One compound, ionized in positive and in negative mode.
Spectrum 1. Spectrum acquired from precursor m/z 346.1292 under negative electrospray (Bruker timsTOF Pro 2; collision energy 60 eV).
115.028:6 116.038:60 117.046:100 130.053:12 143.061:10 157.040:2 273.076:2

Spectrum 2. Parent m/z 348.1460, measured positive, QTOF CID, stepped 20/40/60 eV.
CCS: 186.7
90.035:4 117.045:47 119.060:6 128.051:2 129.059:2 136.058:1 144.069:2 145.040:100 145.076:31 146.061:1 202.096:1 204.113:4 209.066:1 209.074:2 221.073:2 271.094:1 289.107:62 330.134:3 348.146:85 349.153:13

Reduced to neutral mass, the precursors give 347.1365 from 346.1292 as [M-H]-; 347.1387 from 348.1460 as [M+H]+.
Q: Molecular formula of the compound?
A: C19H17N5O2
Q: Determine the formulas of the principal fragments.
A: from the [M-H]- precursor, 143.061 C9H7N2-; 130.053 C8H6N2-; 117.046 C7H5N2-; 116.038 C7H4N2-; 115.028 C7H3N2-
Q: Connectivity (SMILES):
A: c1nc2cc(C(=O)Nc3ccc4ccn(CC(=O)NC)c4c3)ccc2[nH]1
